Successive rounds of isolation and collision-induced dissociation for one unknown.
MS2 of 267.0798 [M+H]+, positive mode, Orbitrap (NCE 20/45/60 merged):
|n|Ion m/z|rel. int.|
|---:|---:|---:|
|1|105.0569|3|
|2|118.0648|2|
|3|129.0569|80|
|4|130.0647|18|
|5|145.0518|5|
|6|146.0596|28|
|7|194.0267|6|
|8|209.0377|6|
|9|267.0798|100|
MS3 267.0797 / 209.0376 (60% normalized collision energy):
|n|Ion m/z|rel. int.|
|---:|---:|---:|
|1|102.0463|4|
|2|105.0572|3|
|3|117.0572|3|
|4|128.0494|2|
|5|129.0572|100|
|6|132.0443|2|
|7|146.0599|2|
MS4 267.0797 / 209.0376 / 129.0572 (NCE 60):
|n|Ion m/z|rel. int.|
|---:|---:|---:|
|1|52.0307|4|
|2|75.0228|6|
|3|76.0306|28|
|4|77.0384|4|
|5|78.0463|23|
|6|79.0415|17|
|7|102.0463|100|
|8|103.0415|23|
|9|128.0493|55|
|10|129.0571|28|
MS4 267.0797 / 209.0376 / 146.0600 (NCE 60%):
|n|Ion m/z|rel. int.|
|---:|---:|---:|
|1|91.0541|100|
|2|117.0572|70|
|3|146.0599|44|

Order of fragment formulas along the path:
C12H15N2O3S+, minus C3H6O gives C9H9N2O2S+, minus H2NO2S gives C9H7N+
formula: C12H14N2O3S
smiles: COCCNS(=O)(=O)c1cccc2cnccc12
name: N-(2-methoxyethyl)isoquinoline-5-sulfonamide
